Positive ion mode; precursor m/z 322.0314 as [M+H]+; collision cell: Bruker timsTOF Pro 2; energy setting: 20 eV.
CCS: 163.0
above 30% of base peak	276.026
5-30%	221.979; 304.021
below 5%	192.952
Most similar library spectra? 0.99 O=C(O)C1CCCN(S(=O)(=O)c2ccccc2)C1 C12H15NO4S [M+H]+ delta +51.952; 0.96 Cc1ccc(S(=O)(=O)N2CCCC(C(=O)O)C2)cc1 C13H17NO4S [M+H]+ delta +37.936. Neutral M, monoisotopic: 321.0238. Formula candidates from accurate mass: C10H7ClF3N5O2 (+0.3 ppm), C12H13ClFNO4S (+1.1 ppm), C15H6F3NO4 (-2.4 ppm), C10H10ClF2N5OS (-6.7 ppm); 83 CHNOPSFCl formulas within 10 ppm. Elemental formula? C12H13ClFNO4S. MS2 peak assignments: 304.021 C12H12ClFNO3S+; 276.026 C11H12ClFNO2S+; 221.979 C7H6ClFNO2S+. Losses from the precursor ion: H2O (water) to 304.021, CH2O2 (formic acid (or H2O + CO)) to 276.026. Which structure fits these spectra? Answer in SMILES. O=C(O)C1CCCN(S(=O)(=O)c2cc(F)cc(Cl)c2)C1.
